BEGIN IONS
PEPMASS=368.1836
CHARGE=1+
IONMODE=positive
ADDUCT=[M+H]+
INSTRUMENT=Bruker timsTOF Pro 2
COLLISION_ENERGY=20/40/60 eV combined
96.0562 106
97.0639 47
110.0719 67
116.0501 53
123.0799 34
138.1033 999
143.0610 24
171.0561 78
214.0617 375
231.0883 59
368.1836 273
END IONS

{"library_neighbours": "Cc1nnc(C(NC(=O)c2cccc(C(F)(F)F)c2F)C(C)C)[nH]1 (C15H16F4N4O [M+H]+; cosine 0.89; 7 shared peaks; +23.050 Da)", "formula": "C18H21N7O2", "groups": "amide; benzene ring; pyrazole", "smiles": "Cc1nnc(C(NC(=O)c2cc(C(N)=O)n(-c3ccccc3)n2)C(C)C)[nH]1", "name": "N3-[2-methyl-1-(5-methyl-4H-1,2,4-triazol-3-yl)propyl]-1-phenyl-1H-pyrazole-3,5-dicarboxamide"}
